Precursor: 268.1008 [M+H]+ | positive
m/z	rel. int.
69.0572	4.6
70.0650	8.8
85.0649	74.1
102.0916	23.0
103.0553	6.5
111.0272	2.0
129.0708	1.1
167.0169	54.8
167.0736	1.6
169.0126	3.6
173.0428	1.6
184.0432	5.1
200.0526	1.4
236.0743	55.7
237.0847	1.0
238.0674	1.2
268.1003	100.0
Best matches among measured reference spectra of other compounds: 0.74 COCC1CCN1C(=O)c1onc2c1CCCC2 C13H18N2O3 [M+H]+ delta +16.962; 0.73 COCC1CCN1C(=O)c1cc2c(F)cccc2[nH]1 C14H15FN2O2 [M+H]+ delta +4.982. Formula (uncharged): C13H17NO3S. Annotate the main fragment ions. 236.0743 C12H14NO2S+, 167.0169 C8H7O2S+, 102.0916 C5H12NO+, 85.0649 C5H9O+, 70.0650 C4H8N+. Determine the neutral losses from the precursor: CH4O (methanol) to 236.0743. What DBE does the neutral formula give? 6. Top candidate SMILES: COC1CC(NC2CS(=O)(=O)c3ccccc32)C1. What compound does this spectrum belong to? 3-[(3-methoxycyclobutyl)amino]-2,3-dihydro-1lambda6-benzothiophene-1,1-dione. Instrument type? Bruker timsTOF Pro 2. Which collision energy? 20 eV. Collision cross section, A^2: 157.0.
